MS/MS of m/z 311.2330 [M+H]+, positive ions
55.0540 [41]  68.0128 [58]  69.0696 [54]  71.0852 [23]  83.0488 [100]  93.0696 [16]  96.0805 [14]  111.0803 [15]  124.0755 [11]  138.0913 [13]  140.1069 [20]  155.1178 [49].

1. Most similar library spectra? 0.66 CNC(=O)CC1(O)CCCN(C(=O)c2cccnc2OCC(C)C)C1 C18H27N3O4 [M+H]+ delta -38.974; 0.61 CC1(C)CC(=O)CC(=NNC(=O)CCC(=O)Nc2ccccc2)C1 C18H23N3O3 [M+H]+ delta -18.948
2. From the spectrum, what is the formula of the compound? C17H30N2O3
3. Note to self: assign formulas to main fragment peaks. 83.0488 C5H7O+, 69.0696 C5H9+, 68.0128 C3H2NO+
4. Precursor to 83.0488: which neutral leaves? C12H24N2O2
5. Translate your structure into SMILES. CCCCCC(O)CCC(=O)NNC1=CC(=O)CC(C)(C)C1
6. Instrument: Orbitrap ID-X
7. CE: 60% (normalized)
